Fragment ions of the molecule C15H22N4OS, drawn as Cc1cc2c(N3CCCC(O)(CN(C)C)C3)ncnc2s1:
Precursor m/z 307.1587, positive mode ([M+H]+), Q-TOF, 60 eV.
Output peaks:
m/z = 149.017,122.007,228.060,204.060,202.046,166.044,77.039,216.059
rel. int. = 100,21,14,11,11,9,9,8
label = C7H5N2S+,-,C12H10N3S+,C10H10N3S+,C10H8N3S+,C7H8N3S+,-,C11H10N3S+
